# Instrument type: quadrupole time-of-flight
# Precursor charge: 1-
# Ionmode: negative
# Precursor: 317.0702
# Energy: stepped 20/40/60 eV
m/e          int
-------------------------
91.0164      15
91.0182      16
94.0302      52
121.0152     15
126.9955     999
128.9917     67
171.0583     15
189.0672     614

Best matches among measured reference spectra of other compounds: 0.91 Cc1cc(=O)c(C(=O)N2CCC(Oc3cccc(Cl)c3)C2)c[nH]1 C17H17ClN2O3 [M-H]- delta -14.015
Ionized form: [M-H]-
Anyone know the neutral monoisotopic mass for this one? 318.0771
What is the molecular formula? C16H15ClN2O3
Major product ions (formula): 189.0672 C10H9N2O2-, 126.9955 C6H4ClO-, 94.0302 C5H4NO-
Proposed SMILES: O=C(c1ccncc1O)N1CCC(Oc2cccc(Cl)c2)C1
